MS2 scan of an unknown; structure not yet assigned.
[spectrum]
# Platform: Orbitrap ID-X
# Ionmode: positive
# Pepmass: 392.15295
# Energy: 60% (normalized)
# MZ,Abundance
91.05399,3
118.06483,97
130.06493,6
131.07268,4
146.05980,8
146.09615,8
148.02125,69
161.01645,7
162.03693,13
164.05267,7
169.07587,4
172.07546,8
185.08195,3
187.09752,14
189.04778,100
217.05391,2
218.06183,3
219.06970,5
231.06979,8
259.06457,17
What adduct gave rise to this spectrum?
[M+H]+
Formula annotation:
C21H21N5OS
Can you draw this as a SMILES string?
O=C(CSc1nnc2n1CCN2c1ccccc1)N1CCCc2ccccc21
